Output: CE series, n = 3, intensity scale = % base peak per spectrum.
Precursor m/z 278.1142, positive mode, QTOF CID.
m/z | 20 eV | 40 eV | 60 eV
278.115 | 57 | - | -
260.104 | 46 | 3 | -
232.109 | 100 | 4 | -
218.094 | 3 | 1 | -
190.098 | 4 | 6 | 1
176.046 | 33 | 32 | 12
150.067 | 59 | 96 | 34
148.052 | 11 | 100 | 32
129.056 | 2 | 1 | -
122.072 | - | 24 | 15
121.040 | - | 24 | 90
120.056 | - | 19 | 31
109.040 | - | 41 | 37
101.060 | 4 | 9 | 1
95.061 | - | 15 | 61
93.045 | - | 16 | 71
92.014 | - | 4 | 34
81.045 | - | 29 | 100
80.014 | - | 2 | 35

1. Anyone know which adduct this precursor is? [M+H]+
2. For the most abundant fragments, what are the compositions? 260.104 C13H14N3O3+; 232.109 C12H14N3O2+; 176.046 C8H6N3O2+; 150.067 C7H8N3O+; 148.052 C7H6N3O+; 122.072 C6H8N3+; 121.040 C6H5N2O+; 120.056 C6H6N3+
3. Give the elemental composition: C13H15N3O4
4. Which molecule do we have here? 3-methyl-4-({3-methyl-[1,2]oxazolo[5,4-b]pyridin-5-yl}carbamoyl)butanoic acid
5. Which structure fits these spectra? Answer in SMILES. Cc1noc2ncc(NC(=O)CC(C)CC(=O)O)cc12
